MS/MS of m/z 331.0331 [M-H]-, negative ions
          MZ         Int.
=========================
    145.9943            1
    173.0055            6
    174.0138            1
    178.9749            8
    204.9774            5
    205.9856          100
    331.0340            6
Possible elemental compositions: C14H12N4O2S2 (+0.6 ppm), C21H13ClS (-6.8 ppm), C13H17Cl2F3S (+7.1 ppm); 112 CHNOPSFCl formulas within 10 ppm. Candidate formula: C14H12N4O2S2. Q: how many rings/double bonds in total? 11. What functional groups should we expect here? amide, lactam, benzene ring, thiazole. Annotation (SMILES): CN1CC(C(=O)Nc2nc3ccc4scnc4c3s2)CC1=O. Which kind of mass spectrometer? Bruker timsTOF Pro 2. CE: 40 eV. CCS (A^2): 179.1.
